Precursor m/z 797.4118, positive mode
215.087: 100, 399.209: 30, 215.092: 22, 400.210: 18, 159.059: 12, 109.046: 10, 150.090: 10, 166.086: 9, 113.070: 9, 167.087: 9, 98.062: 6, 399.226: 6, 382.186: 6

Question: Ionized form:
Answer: [2M+H]+
Question: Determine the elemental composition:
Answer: C23H27FN2O3
Question: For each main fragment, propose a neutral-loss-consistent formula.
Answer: 215.087 C14H12FO+; 166.086 C9H12NO2+; 150.090 C9H12NO+; 113.070 C5H9N2O+; 98.062 C5H8NO+
Question: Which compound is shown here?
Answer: 5-[({3-[(2-fluorophenyl)methoxy]phenyl}methyl)amino]-6-(oxolan-2-yl)piperidin-2-one
Question: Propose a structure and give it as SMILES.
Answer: C(NC1CCC(=O)NC1C1CCCO1)c1cccc(OCc2ccccc2F)c1
Question: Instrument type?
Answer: Bruker timsTOF Pro 2
Question: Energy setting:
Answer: 60 eV
